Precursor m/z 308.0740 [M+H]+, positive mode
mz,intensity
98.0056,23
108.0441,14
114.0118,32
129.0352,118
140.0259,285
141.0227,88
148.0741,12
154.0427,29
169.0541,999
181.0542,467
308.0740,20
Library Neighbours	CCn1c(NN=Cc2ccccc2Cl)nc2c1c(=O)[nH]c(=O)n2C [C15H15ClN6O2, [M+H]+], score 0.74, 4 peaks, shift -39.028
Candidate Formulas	C13H14ClN5S (+2.9 ppm), C9H19ClFNO5S (+3.5 ppm), C11H16ClFN3O2P (+4.7 ppm); 29 CHNOPSFCl formulas within 5 ppm
Formula	C13H14ClN5S
Groups	aniline nitrogen, nitrile, thioether, benzene ring, aryl chloride
Smiles	CCn1c(CNc2ccc(Cl)cc2)nnc1SCC#N
Instrument	Orbitrap ID-X
Collision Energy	NCE 30%
